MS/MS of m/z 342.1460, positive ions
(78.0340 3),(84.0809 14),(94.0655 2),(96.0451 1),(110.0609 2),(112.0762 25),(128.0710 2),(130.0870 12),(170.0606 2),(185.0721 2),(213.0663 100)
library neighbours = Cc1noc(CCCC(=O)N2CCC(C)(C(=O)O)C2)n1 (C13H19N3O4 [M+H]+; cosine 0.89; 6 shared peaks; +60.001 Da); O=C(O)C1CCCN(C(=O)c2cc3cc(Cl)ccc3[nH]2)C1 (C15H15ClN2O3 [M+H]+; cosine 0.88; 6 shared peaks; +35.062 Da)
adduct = [M+H]+
formula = C18H19N3O4
precursor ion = C18H20N3O4+
diagnostic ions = 84.0809 = tetrahydropyridinium (piperidine type)
smiles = O=C(O)C1CCN(C(=O)Nc2cccc(Oc3ccccn3)c2)CC1
name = 1-{[3-(pyridin-2-yloxy)phenyl]carbamoyl}piperidine-4-carboxylic acid
instrument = Bruker timsTOF Pro 2
collision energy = 40 eV
ccs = 182.1
